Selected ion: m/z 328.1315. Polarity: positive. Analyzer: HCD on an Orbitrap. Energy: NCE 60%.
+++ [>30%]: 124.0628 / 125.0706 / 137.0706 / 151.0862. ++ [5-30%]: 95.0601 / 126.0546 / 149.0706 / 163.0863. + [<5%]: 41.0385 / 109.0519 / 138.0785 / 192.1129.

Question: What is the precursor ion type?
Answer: [M+H]+
Question: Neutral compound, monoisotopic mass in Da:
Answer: 327.1253
Question: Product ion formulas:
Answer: 151.0862 C8H11N2O+, 149.0706 C8H9N2O+, 137.0706 C7H9N2O+, 125.0706 C6H9N2O+, 124.0628 C6H8N2O+
Question: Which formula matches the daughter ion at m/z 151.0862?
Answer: C8H11N2O+
Question: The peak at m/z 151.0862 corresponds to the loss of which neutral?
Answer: C6H11NO3S
Question: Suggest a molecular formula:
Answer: C14H21N3O4S
Question: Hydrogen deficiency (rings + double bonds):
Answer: 6
Question: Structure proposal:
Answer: COc1ccnc(N2CCN(S(=O)(=O)C3CCOC3)CC2)c1
